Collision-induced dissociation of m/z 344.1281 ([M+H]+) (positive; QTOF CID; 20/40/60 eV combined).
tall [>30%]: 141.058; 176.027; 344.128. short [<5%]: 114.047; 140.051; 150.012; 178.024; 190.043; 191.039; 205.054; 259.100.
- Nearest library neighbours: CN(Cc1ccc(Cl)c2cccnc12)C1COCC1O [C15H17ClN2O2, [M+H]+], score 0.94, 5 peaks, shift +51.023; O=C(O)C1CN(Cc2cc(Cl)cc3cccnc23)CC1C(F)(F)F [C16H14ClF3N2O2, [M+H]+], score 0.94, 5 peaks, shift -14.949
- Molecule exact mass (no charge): 343.1200
- Molecular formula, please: C17H18ClN5O
- Structural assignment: OC1(Cn2ccnn2)CCN(Cc2ccc(Cl)c3cccnc23)C1
